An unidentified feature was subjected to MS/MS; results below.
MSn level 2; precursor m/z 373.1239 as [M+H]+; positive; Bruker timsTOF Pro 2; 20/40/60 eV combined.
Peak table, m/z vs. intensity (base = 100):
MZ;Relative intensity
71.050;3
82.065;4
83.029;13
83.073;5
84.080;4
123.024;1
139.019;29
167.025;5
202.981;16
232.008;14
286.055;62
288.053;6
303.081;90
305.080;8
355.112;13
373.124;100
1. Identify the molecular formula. C16H21FN2O5S
2. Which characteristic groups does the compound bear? carboxylic acid, amide, sulfonamide, benzene ring, piperidine, aryl fluoride
3. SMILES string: CC(C)C(=O)NC1CCCN(S(=O)(=O)c2cc(F)cc(C(=O)O)c2)C1
